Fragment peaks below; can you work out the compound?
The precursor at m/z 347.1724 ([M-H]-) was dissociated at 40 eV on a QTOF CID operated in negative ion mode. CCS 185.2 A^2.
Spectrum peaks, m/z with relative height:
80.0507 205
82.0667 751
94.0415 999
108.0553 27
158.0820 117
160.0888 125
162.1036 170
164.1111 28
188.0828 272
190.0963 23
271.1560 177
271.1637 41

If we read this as [M-H]-, the neutral should be 347.1724 + 1.0073 = 348.1797 Da.
10 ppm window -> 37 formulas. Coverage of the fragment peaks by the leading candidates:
C17H24N4O4 -0.2 ppm, 99%
C15H29N2O5P -5.0 ppm, 99%
C16H29ClN2O4 -5.5 ppm, 99%
C13H20N10O2 +7.5 ppm, 99%
C17H24F4N2O -8.0 ppm, 95%
Fragment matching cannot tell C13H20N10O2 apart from C17H24N4O4; the correct formula is C17H24N4O4 (-0.2 ppm, RDBE 8).
Working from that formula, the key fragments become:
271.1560 C15H19N4O-, loss of C2H4O3
188.0828 C10H10N3O-, loss of C7H13NO3
162.1036 C9H12N3-, loss of C8H11NO4
160.0888 C9H10N3-, loss of C8H13NO4
94.0415 C4H4N3-, loss of C13H19NO4
82.0667 C5H8N-, loss of C12H15N3O4
80.0507 C5H6N-, loss of C12H17N3O4
Bond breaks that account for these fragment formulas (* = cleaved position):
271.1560 *CC1(*)CCCN1C(=O)C1CCN(c2cnccn2)CC1
188.0828 *C(=O)C1CCN(c2cnccn2)CC1
162.1036 *C1CCN(c2cnccn2)CC1
160.0888 *C1CCN(c2cnccn2)CC1
The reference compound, COCC1(C(=O)O)CCCN1C(=O)C1CCN(c2cnccn2)CC1, has the formula C17H24N4O4.
